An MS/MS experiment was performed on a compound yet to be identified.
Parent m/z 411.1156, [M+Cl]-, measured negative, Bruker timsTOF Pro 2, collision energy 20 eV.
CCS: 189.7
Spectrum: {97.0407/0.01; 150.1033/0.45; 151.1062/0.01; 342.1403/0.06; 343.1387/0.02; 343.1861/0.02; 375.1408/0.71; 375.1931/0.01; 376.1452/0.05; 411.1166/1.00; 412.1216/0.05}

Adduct [M+Cl]- -> M = 411.1156 - 34.9694 = 376.1462 Da
With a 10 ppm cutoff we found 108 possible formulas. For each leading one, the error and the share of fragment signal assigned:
C12H24N8O2S2 -0.4 ppm, 94%
C19H22ClFN4O -1.1 ppm, 92%
C12H21F5N6S -1.7 ppm, 94%
C14H19F3N6O3 -2.3 ppm, 94%
In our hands C19H22ClFN4O and C12H24N8O2S2 covered the product ions equally; we went with C19H22ClFN4O (-1.1 ppm, RDBE 10).
Peak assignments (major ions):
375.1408 C19H21ClFN4O-, loss of hydrogen chloride (ClH)
342.1403 C19H21ClN3O-, loss of ClFHN
150.1033 C8H12N3-, loss of C11H10Cl2FNO
Explained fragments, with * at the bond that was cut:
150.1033 *N1CCCC(c2ncc[nH]2)C1
Taken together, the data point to O=C(NCC1(c2ccc(F)cc2Cl)CC1)N1CCCC(c2ncc[nH]2)C1 (C19H22ClFN4O).
